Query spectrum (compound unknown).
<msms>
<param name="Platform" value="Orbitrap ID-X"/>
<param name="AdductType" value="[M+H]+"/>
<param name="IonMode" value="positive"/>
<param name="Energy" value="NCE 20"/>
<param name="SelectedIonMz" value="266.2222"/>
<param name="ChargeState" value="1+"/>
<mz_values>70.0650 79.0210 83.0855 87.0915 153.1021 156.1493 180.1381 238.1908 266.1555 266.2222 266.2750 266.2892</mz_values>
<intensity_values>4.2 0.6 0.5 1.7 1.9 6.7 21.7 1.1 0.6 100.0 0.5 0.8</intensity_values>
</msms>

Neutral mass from [M+H]+: 266.2222 - 1.0073 = 265.2149 Da.
Even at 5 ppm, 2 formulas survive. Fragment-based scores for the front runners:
C15H27N3O -1.8 ppm, 98%
C8H24FN9 +4.0 ppm, 34%
Evidence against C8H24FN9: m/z 180.1381 is matched only by C11H18NO+ from C15H27N3O.
Note: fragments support C15H27N3O best. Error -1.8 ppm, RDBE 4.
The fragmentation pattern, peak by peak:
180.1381 C11H18NO+, loss of C4H10N2
156.1493 C8H18N3+, loss of C7H10O
70.0650 C4H8N+, loss of C11H20N2O; pyrrolinium (proline/pyrrolidine immonium)
Rough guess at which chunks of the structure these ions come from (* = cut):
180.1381 *C1CCN(C(=O)CC2CCCC2)C1
156.1493 *N1CCC(N2CCNCC2)C1
Answer: C15H27N3O, O=C(CC1CCCC1)N1CCC(N2CCNCC2)C1
